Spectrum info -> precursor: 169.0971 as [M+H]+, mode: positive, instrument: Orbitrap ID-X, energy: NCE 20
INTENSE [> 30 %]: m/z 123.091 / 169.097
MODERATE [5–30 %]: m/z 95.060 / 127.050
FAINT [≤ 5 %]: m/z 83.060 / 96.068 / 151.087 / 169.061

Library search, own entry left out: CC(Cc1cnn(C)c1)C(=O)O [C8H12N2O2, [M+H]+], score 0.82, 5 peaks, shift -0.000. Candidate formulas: C8H12N2O2 (-0.3 ppm). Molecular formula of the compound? C8H12N2O2. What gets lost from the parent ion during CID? CH2O2 (formic acid (or H2O + CO)) to 123.091. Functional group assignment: carboxylic acid, pyrazole. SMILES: C(=O)(O)C(C)Cc1ccnn1C.
